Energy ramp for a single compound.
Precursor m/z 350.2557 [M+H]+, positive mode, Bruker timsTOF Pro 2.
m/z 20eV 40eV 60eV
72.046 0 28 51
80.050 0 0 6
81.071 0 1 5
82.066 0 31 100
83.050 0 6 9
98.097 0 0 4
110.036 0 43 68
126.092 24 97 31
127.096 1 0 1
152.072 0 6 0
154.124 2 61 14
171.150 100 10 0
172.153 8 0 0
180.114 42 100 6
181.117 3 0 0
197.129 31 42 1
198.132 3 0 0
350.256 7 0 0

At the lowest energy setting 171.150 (C9H19N2O+) is the base peak; at the highest, 82.066 (C5H8N+) is.
FRAGMENTS: 197.129 C10H17N2O2+, 180.114 C9H14N3O+, 171.150 C9H19N2O+, 154.124 C9H16NO+, 126.092 C7H12NO+, 110.036 C4H4N3O+, 82.066 C5H8N+, 72.046 C3H6NO+
FORMULA: C18H31N5O2
SMILES: CC(C)CCn1ccc(NC(=O)N2CCC(CC(=O)N(C)C)CC2)n1
